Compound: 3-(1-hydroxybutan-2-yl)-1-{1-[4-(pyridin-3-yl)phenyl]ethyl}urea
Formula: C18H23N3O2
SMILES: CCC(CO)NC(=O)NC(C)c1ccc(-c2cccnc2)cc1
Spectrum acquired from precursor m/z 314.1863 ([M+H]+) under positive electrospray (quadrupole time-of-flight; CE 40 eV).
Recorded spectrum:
minor (up to 5%): 180.0817,199.1233
moderate (5 to 30%): 90.0916,155.0739
major (over 30%): 167.0736,182.0969,225.1028
Ion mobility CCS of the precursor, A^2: 178.3
